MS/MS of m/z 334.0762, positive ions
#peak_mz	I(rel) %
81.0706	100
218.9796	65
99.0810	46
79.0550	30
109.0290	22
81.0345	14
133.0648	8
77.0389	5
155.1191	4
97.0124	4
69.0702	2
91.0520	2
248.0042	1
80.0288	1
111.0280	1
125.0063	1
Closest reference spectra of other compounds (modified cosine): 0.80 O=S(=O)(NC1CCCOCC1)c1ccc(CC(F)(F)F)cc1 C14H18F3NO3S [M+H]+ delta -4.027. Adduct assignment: [M+H]+. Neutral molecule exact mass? 333.0705. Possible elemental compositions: C12H14F2N3O4P (-0.2 ppm), C13H19NO5S2 (-4.6 ppm), C15H21Cl2NOS (-9.5 ppm); 77 CHNOPSFCl formulas within 10 ppm. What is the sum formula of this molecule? C13H19NO5S2. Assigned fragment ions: 218.9796 C7H7O4S2+; 99.0810 C6H11O+; 81.0706 C6H9+. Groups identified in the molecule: sulfone, sulfonamide, benzene ring. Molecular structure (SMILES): CS(=O)(=O)c1ccccc1S(=O)(=O)NC1CCCOCC1. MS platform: Bruker timsTOF Pro 2. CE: 20/40/60 eV combined. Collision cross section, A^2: 166.3.
